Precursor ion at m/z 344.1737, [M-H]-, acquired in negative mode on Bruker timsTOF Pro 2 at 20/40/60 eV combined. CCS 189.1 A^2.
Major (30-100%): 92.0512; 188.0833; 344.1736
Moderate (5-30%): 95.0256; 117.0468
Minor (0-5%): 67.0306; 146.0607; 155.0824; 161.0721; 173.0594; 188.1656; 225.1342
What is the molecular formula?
C17H23N5O3
What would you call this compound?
N-tert-butyl-2-[(5-methyl-6-oxo-1-phenyl-1,4,5,6-tetrahydro-1,2,4-triazin-3-yl)formamido]acetamide
Structure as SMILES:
CC1NC(C(=O)NCC(=O)NC(C)(C)C)=NN(c2ccccc2)C1=O
